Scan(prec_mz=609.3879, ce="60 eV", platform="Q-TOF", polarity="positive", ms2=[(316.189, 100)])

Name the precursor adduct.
[2M+Na]+
Provide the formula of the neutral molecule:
C17H27NO3
